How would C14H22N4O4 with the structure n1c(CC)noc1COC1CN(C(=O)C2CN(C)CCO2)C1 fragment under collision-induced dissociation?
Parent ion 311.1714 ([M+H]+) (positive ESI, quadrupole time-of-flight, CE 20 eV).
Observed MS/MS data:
TALL: 100.0762 [C5H10NO+]	311.1721 [C14H23N4O4+]
MEDIUM: 228.1349 [C10H18N3O3+]	256.1299 [C11H18N3O4+]
SHORT: 70.0661 [C4H8N+]	145.0978 [C6H13N2O2+]	184.1090 [C8H14N3O2+]	185.0929 [C8H13N2O3+]	200.1405	255.1824 [C12H23N4O2+]
